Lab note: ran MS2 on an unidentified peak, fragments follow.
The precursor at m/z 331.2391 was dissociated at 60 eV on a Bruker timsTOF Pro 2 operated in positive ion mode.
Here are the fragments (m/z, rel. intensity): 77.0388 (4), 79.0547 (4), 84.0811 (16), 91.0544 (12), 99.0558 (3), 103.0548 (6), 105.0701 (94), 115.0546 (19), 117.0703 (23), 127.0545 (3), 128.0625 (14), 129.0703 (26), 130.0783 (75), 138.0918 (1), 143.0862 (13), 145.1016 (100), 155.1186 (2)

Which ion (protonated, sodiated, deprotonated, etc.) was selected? [M+H]+. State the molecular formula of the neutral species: C20H30N2O2. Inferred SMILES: COCCC(=O)N1CCC(NC2c3cc(C)ccc3CC2C)CC1.
